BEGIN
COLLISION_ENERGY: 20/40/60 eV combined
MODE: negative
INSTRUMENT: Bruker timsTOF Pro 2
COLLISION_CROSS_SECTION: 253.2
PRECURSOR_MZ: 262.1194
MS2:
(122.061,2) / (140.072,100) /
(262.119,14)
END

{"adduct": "[M-H]-", "neutral_mass": "263.1270", "candidate_formulas": "C11H19F2N3S (-0.4 ppm), C13H17N3O3 (-1.2 ppm), C11H16F3N3O (+8.1 ppm); 11 CHNOPSFCl formulas within 10 ppm", "formula": "C13H17N3O3", "fragments": "140.072 C7H10NO2-", "smiles": "Cc1cnn(CC(=O)N2C3CCC2C(C(=O)O)C3)c1"}
